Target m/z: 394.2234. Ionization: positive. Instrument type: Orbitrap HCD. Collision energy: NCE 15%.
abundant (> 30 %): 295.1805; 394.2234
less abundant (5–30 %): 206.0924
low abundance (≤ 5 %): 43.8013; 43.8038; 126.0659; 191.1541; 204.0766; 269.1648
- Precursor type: [M+H]+
- Which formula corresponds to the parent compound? C22H27N5O2
- Can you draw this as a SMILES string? Cc1nc2cc(=O)[nH]n2c(C)c1CC(=O)N1CCN(CCc2ccccc2)CC1
